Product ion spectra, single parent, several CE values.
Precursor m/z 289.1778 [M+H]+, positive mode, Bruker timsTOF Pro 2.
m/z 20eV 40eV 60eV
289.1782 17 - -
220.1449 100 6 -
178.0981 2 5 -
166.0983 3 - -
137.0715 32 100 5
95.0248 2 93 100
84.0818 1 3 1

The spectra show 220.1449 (C12H18N3O+) as the strongest signal at low energy, with 95.0248 (C4H3N2O+) taking its place at high energy.
1. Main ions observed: 220.1449 C12H18N3O+, 137.0715 C7H9N2O+, 95.0248 C4H3N2O+
2. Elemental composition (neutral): C14H20N6O
3. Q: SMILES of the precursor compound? C(=O)(c1ccn(C(C)C)n1)N1CCCC(n2cncn2)C1
